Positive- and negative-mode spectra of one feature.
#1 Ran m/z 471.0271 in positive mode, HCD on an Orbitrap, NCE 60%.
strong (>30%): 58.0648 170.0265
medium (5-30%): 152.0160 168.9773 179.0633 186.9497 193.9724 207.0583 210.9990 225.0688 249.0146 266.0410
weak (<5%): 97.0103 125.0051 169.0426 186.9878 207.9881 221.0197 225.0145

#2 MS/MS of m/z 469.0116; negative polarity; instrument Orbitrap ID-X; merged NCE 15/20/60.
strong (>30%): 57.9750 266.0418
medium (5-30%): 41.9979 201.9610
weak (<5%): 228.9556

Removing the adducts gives 470.0198 from 471.0271 as [M+H]+; 470.0189 from 469.0116 as [M-H]-.
What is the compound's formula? C16H19BrN6O2S2
Peak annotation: from the [M+H]+ precursor, 210.9990 C8H7N2OS2+; 207.0583 C10H11N2OS+; 186.9497 C5H4BrN2O+; 152.0160 C7H6NOS+; 58.0648 C3H8N+
SMILES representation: CCN1CCc2c(sc(NC(=S)NC(=O)c3c(Br)cnn3C)c2C(N)=O)C1
